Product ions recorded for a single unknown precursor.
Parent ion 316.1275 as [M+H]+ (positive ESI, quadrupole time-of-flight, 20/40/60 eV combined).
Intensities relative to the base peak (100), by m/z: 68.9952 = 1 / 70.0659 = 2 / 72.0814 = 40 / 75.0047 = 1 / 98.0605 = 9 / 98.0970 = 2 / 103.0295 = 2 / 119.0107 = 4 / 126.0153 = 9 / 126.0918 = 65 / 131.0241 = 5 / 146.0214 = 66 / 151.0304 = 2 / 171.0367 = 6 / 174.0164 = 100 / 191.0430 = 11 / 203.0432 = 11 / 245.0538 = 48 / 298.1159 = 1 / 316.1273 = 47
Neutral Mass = 315.1195
Precursor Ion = C14H17F3N3O2+
Fragments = 245.0538 C10H8F3N2O2+; 174.0164 C7H3F3NO+; 146.0214 C6H3F3N+; 126.0918 C7H12NO+; 72.0814 C4H10N+
Neutral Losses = C4H9N (pyrrolidine) to 245.0538
Formula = C14H16F3N3O2
Rdbe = 7
Groups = amide; pyridine; pyrrolidine; trifluoromethyl
Smiles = O=C(NCCC(=O)N1CCCC1)c1cnccc1C(F)(F)F
Name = N-[3-oxo-3-(pyrrolidin-1-yl)propyl]-4-(trifluoromethyl)pyridine-3-carboxamide
